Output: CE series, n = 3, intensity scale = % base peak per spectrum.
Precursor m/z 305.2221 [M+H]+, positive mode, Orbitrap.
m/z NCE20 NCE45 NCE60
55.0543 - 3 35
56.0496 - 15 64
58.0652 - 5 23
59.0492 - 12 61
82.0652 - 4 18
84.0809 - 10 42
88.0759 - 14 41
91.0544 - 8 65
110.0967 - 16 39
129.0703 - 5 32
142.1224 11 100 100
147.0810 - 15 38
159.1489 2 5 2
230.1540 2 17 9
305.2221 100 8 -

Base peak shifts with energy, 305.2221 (C18H29N2O2+) first, then 142.1224 (C8H16NO+) at the top of the ramp.
fragments	230.1540 C15H20NO+, 147.0810 C10H11O+, 142.1224 C8H16NO+, 129.0703 C10H9+, 110.0967 C7H12N+, 91.0544 C7H7+, 88.0759 C4H10NO+, 84.0809 C5H10N+
formula	C18H28N2O2
smiles	COCCN1CCC(NC(=O)CCCc2ccccc2)CC1
